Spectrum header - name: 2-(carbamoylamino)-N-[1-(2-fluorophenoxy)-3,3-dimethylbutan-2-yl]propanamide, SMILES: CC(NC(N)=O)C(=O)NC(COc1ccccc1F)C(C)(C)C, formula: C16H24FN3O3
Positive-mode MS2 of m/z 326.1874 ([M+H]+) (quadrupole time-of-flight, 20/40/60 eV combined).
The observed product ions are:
**BIG PEAKS, 30-100%** 212.145 283.182
**MID-SIZE PEAKS, 5-30%** 83.086 95.030 97.045 125.040 139.056 197.129 309.161
**SMALL PEAKS, 0-5%** 77.039 87.056 115.051
CCS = 177.8
